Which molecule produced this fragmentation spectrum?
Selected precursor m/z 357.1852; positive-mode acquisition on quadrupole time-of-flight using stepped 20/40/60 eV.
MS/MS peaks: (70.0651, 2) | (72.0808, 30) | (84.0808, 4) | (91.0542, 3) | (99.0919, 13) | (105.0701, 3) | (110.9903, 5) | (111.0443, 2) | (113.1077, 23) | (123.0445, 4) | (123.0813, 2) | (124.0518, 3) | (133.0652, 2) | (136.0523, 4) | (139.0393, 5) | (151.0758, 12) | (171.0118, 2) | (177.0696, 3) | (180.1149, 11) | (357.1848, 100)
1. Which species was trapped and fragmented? [M+H]+
2. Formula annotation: C17H28N2O4S
3. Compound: 1-(2,5-diethoxy-4-methylbenzenesulfonyl)-4-ethylpiperazine
4. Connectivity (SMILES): CCOc1cc(S(=O)(=O)N2CCN(CC)CC2)c(OCC)cc1C
